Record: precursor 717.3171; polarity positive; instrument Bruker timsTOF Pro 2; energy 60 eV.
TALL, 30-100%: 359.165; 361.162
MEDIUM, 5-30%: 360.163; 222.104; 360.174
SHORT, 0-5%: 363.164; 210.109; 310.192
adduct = [2M+H]+
formula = C19H23ClN4O
smiles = C1CN(C(=O)C2CCc3nncn3C2)CCC1(C)c1ccc(Cl)cc1
